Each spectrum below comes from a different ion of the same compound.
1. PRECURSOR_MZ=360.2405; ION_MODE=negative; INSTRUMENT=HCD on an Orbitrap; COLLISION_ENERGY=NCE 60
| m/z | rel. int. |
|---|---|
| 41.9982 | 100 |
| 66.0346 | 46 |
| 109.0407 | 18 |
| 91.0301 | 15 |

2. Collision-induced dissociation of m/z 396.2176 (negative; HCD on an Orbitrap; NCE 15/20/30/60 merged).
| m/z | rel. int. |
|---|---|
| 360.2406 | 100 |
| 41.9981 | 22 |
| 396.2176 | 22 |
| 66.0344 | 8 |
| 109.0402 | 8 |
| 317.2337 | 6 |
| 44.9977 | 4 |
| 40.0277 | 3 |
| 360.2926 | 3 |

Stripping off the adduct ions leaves 361.2478 from 360.2405 as [M-H]-, 361.2482 from 396.2176 as [M+Cl]-.
Which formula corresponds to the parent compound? C19H31N5O2. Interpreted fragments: from the [M+Cl]- precursor, 360.2406 C19H30N5O2-; 317.2337 C18H29N4O-; 109.0402 C5H5N2O-; 66.0344 C4H4N-; 41.9981 CNO-. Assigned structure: CN1CCC(N2CCC(CCNC(=O)c3ccc(C(N)=O)[nH]3)CC2)CC1.
